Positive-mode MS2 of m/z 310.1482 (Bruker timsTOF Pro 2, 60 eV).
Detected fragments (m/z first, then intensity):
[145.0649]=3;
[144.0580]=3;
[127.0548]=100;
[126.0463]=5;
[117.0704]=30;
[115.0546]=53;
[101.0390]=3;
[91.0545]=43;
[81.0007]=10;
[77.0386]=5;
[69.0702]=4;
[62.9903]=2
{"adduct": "[M+H]+", "candidate_formulas": "C16H23NO3S (+3.4 ppm), C11H21F2N5OS (-8.3 ppm), C9H20FN7O2S (+8.4 ppm); 24 CHNOPSFCl formulas within 10 ppm", "formula": "C16H23NO3S", "fragments": "127.0548 C10H7+, 126.0463 C10H6+, 117.0704 C9H9+, 115.0546 C9H7+, 91.0545 C7H7+, 81.0007 CH5O2S+, 77.0386 C6H5+, 69.0702 C5H9+", "smiles": "CC(C)(CCS(C)(=O)=O)NC(=O)C1CC1c1ccccc1"}
